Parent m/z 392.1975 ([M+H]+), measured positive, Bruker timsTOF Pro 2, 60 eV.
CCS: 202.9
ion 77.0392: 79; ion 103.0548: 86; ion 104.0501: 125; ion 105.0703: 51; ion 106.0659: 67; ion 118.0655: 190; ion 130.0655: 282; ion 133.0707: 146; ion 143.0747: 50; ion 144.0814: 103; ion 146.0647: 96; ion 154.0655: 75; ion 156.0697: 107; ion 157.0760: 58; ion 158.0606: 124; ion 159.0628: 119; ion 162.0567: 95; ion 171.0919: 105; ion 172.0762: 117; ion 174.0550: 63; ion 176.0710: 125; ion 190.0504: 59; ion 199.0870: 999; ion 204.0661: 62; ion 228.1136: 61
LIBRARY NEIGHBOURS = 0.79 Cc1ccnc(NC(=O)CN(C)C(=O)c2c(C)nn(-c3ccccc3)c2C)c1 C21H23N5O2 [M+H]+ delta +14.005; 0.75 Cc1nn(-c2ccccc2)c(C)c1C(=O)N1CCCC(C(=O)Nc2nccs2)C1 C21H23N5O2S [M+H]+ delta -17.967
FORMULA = C23H25N3O3
PRECURSOR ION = C23H26N3O3+
SMILES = COc1cc2c(cc1OC)CN(C(=O)c1c(C)nn(-c3ccccc3)c1C)CC2
